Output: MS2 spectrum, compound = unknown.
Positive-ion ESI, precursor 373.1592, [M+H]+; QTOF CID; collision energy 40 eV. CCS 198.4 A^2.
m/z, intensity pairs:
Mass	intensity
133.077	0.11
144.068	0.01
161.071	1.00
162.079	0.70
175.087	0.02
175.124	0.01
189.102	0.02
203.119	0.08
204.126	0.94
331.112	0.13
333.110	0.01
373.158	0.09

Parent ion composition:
C20H25N2O3S+
Interpret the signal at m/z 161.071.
C9H9N2O+
What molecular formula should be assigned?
C20H24N2O3S
Substructure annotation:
lactam; aniline nitrogen; sulfonamide; benzene ring
Can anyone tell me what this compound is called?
3,4-dimethyl-N-(2-oxo-1-propyl-1,2,3,4-tetrahydroquinolin-6-yl)benzene-1-sulfonamide
Putative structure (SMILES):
CCCN1C(=O)CCc2cc(NS(=O)(=O)c3ccc(C)c(C)c3)ccc21
